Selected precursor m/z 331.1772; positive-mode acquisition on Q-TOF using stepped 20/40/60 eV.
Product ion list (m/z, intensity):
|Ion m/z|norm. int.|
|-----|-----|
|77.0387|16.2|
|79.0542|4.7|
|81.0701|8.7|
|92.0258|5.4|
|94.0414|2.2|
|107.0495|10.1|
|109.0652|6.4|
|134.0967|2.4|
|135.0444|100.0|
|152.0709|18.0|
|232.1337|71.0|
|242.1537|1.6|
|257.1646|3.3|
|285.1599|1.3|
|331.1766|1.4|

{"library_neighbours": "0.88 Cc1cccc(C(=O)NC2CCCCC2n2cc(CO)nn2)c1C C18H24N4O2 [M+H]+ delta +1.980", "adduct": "[M+H]+", "formula": "C17H22N4O3", "smiles": "n1nn(C2CCCCC2NC(=O)c2ccc(OC)cc2)cc1CO"}
